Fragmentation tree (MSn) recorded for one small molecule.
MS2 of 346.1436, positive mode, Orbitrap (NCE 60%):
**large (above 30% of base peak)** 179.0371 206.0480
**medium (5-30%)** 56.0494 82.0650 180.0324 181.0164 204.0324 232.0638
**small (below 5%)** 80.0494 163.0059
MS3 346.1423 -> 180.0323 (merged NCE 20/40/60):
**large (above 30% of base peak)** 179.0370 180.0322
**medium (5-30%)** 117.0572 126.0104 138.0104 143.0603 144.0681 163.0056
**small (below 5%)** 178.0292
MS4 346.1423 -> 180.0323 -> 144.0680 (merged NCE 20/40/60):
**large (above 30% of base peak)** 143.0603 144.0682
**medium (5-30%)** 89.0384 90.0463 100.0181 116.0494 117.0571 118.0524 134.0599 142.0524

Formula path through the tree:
C17H21ClN5O+ -(C9H14N2O)-> C8H7ClN3+
ADDUCT	[M+H]+
FORMULA	C17H20ClN5O
SMILES	O=C(CN1CCN(c2ccc3cc(Cl)cnc3n2)CC1)NC1CC1
